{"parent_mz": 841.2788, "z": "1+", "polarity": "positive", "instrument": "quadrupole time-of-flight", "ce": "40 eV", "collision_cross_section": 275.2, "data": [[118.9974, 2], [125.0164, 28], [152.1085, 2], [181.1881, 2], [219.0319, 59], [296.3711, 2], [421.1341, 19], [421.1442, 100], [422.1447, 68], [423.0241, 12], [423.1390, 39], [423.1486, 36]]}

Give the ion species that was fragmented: [2M+H]+. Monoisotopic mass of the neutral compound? 420.1353. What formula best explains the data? C23H21ClN4O2. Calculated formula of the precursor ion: C46H43Cl2N8O4+. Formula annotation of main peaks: 219.0319 C11H8ClN2O+; 125.0164 C7H6Cl+. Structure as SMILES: O=C(c1cnn(Cc2ccccc2Cl)c1)N1CCC(c2nc3ccccc3o2)CC1.
